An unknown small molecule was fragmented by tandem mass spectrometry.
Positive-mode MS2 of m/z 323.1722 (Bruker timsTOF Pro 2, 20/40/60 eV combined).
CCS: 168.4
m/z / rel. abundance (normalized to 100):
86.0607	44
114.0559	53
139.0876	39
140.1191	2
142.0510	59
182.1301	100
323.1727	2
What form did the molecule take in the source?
[M+H]+
Give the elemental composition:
C15H22N4O4
Top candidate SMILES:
Cc1nnc(C2CCCN(C(=O)CN3CCOCC3=O)C2C)o1
